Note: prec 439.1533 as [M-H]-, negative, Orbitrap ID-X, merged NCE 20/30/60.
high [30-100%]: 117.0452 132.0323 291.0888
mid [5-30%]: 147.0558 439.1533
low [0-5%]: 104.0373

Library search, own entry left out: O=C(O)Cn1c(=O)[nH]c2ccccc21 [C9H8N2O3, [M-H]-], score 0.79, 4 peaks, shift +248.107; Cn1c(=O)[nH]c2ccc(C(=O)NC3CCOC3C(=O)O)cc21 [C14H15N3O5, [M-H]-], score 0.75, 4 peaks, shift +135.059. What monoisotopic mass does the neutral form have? 440.1597. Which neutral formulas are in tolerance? C22H25N4O4P (-1.7 ppm), C24H20N6O3 (+2.0 ppm), C16H30ClN4O6P (+3.2 ppm); 119 CHNOPSFCl formulas within 5 ppm. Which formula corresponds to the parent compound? C24H20N6O3. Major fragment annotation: 147.0558 C8H7N2O-; 117.0452 C7H5N2-; 104.0373 C6H4N2-. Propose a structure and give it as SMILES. COc1ccn2c(C(=O)Nc3ccc(NC(=O)c4cc5ccccn5n4)cc3C)cnc2c1.
